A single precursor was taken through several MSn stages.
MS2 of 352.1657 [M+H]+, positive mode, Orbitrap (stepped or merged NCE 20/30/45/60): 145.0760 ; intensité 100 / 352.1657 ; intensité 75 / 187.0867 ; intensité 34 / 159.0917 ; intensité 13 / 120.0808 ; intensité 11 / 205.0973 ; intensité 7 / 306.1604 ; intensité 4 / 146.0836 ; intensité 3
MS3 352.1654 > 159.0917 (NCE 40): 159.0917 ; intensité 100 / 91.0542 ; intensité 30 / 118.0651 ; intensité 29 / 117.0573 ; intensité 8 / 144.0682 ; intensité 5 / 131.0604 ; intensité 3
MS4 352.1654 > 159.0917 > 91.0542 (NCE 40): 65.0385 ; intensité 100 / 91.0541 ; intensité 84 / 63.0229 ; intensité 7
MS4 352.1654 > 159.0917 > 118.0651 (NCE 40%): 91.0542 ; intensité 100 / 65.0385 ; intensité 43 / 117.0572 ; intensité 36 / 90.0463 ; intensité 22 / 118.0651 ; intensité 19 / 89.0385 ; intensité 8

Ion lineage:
C20H22N3O3+ -(C10H11NO3)-> C10H11N2+ -(C3H4N2)-> C7H7+
C20H22N3O3+ -(C10H11NO3)-> C10H11N2+ -(C2H3N)-> C8H8N+
1. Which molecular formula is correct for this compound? C20H21N3O3
2. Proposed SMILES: Cn1cnc2cc(CCC(=O)NC(Cc3ccccc3)C(=O)O)ccc21
